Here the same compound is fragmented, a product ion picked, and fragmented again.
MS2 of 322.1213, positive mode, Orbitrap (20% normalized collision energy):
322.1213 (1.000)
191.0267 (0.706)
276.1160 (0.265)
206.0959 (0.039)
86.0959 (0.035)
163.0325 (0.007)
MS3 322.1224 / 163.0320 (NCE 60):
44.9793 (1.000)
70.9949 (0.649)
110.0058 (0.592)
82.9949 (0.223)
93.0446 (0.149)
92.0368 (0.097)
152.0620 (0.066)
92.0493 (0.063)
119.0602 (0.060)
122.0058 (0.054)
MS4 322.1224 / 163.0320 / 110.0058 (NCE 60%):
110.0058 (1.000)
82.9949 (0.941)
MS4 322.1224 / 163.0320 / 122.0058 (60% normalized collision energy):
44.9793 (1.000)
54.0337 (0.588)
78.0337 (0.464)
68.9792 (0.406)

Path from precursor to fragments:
C15H20N3O3S+, minus C7H13NO3 gives C8H7N2S+, minus C3H3N gives C5H4NS+
C15H20N3O3S+, minus C7H13NO3 gives C8H7N2S+, minus C2H3N gives C6H4NS+
Adduct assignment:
[M+H]+
Molecular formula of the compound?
C15H19N3O3S
Suggested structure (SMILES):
n1(-c2nc(C)c(C(=O)NC(CC(C)C)C(=O)O)s2)cccc1
Known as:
EiM08-09945
